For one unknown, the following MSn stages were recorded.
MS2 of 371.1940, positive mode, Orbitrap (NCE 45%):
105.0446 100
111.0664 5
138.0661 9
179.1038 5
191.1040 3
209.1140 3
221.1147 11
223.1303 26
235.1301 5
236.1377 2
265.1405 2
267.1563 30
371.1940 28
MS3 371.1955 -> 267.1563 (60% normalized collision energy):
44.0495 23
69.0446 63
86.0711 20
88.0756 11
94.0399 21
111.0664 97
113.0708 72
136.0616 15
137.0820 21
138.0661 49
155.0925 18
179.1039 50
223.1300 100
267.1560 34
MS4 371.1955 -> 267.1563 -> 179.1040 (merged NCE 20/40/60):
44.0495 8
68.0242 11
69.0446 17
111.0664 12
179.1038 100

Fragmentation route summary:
C17H23N8O2+ -(C6H4N2)-> C11H19N6O2+ -(C4H8O2)-> C7H11N6+
Q: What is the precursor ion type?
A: [M+H]+
Q: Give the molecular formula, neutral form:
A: C17H22N8O2
Q: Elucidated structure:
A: C(=NNc1nc(N2CCOCC2)nc(N2CCOCC2)n1)c1ccccn1
Q: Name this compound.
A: 2,4-di(morpholin-4-yl)-6-((2E)-2-(pyridin-2-ylmethylidene)hydrazinyl)-1,3,5-triazine
